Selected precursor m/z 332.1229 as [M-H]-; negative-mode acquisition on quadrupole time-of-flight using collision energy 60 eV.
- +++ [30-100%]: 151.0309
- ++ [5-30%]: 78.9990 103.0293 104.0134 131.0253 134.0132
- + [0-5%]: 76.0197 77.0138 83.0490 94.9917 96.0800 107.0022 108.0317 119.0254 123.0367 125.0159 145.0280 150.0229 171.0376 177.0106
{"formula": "C14H18F3N3O3", "fragments": "177.0106 C8H2FN2O2-; 151.0309 C7H4FN2O-; 131.0253 C7H3N2O-; 104.0134 C6H2NO-; 103.0293 C6H3N2-", "groups": "urea; pyridine; morpholine; trifluoromethyl", "smiles": "CCC1COCCN1C(=O)Nc1ccnc(OCC(F)(F)F)c1", "name": "3-ethyl-N-[2-(2,2,2-trifluoroethoxy)pyridin-4-yl]morpholine-4-carboxamide"}
